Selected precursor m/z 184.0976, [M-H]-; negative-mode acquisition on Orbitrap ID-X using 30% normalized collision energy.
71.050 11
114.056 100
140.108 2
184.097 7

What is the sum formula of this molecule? C9H15NO3
Interpreted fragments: 114.056 C5H8NO2-, 71.050 C4H7O-
For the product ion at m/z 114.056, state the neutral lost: C4H6O
Give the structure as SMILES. CC(C)C(=O)N1CCCC1C(=O)O
